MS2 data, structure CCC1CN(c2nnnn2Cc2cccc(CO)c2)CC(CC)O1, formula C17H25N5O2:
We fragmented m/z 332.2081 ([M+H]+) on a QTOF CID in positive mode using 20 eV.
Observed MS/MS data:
Dominant, above 30% of base peak: 121.0653 [C8H9O+] 332.2085 [C17H26N5O2+]. Intermediate, 5-30%: 260.1510 [C13H18N5O+] 278.1615 [C13H20N5O2+] 314.1978 [C17H24N5O+]. Minor, below 5%: 105.0702 [C8H9+] 169.1341 272.1513 [C14H18N5O+] 290.1619 [C14H20N5O2+].
